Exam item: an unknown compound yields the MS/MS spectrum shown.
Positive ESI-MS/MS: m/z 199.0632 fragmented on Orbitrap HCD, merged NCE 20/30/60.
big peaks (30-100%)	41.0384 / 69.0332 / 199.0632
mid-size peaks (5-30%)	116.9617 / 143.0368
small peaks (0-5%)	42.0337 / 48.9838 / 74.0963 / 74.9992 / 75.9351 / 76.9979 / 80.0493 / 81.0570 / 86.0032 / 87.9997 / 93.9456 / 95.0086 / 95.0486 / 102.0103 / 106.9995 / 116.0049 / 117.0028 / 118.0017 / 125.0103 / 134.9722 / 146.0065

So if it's [M+H-H2O]+, the molecule itself is 199.0632 + 17.0033 = 216.0665 Da.
Mass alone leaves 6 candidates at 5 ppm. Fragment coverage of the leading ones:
C9H13ClN2O2 -0.3 ppm, 80%
C8H13N2O3P +0.5 ppm, 81%
C7H9FN4O3 +2.9 ppm, 82%
C5H14FN2O4P -4.8 ppm, 74%
No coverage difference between C9H13ClN2O2 and C7H9FN4O3 was observed; formula = C9H13ClN2O2 (-0.3 ppm, RDBE 4).
Interpretation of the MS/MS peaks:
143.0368 C6H8ClN2+, loss of C3H4O
69.0332 C4H5O+, loss of C5H7ClN2
41.0384 C3H5+, loss of C6H7ClN2O
Fragmentation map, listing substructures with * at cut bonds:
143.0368 *Cn1nc(C)c(Cl)c1C
69.0332 *CC(C)C(*)=O
With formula C9H13ClN2O2, the structure that explains the spectrum is Cc1nn(CC(C)C(=O)O)c(C)c1Cl.
